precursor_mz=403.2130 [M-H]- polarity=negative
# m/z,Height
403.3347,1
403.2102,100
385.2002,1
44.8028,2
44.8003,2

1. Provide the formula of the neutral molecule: C23H32O6
2. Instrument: Orbitrap ID-X
3. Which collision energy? NCE 20%
